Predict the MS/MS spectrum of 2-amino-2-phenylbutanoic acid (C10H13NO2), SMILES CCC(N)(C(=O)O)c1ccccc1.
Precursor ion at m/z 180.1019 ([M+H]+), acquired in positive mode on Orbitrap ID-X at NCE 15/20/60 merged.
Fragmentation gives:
- Major (over 30%): 57.0332 [C3H5O+]	79.0538 [C6H7+]	91.0539 [C7H7+]	107.0489 [C7H7O+]	135.0803 [C9H11O+]
- Moderate (5 to 30%): 43.0177	95.0487	115.0538 [C9H7+]	117.0696 [C9H9+]	119.0854 [C9H11+]	145.0647 [C10H9O+]	163.0754 [C10H11O2+]
- Minor (up to 5%): 65.0382	77.0382 [C6H5+]	180.1022 [C10H14NO2+]
